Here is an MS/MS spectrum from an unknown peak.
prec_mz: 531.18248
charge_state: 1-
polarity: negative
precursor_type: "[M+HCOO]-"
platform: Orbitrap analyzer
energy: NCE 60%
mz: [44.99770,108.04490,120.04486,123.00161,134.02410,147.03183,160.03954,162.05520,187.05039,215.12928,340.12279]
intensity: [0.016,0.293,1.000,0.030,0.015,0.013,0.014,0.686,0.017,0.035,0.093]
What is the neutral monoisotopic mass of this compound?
486.1838
The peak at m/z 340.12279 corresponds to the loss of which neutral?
C10H9NO3
What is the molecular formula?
C26H26N6O2S
Which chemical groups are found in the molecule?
amide, tertiary amine, aniline nitrogen, benzene ring, piperazine, thiophene, pyrimidine
Structure, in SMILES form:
CN1CCN(c2ccc(Nc3nc(Oc4cccc(NC(=O)C=C)c4)c4sccc4n3)cc2)CC1
Which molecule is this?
Olmutinib
